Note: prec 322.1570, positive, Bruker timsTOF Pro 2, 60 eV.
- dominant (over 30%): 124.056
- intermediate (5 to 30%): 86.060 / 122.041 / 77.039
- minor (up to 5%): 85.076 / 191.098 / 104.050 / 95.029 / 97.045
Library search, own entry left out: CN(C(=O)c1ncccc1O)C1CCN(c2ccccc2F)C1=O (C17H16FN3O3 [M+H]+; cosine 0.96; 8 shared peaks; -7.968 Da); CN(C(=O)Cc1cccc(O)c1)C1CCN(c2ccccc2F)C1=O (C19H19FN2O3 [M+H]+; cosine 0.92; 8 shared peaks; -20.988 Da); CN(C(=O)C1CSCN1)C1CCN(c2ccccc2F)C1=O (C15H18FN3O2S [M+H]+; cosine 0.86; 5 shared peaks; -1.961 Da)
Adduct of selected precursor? [M+H]+
Formulas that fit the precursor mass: C8H22ClF2N7O2 (+1.8 ppm), C16H20FN3O3 (+2.7 ppm), C12H24F4NO2P (+5.1 ppm); 35 CHNOPSFCl formulas within 10 ppm
Elemental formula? C16H20FN3O3
Determine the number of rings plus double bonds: 8
Which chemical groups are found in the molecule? amide; lactam; secondary amine; benzene ring; morpholine; aryl fluoride
Structural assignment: CN(C(=O)C1CNCCO1)C1CCN(c2ccccc2F)C1=O
